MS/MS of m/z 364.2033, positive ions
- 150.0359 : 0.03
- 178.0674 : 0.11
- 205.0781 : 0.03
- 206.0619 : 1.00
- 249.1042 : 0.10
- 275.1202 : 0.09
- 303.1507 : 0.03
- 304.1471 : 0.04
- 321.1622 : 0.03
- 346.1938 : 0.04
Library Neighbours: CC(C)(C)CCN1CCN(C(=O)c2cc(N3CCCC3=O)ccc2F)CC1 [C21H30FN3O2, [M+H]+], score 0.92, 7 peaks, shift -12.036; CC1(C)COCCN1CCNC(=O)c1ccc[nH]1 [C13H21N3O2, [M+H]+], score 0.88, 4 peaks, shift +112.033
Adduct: [M+H]+
Candidate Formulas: C19H26FN3O3 (+0.6 ppm), C15H30F4NO2P (+2.7 ppm), C17H31FNO4P (-4.0 ppm), C17H26ClN7 (+6.1 ppm); 40 CHNOPSFCl formulas within 10 ppm
Formula: C19H26FN3O3
Precursor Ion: C19H27FN3O3+
Fragments: 249.1042 C13H14FN2O2+, 206.0619 C11H9FNO2+, 178.0674 C10H9FNO+
Smiles: CCC(O)CN1CCN(C(=O)c2cc(N3CCCC3=O)ccc2F)CC1
Instrument: Bruker timsTOF Pro 2
Collision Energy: 40 eV
Ccs: 185.5
